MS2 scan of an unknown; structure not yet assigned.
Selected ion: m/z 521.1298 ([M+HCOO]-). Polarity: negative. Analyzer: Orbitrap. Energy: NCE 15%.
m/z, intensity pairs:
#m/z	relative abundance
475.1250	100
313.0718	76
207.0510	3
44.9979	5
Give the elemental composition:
C23H24O11
Functional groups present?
phenol; alcohol; methoxy; glycoside; benzene ring
Molecule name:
linaroside
Structure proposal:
COc1ccc(-c2cc(=O)c3c(O)c(OC)c(OC4OC(CO)C(O)C(O)C4O)cc3o2)cc1
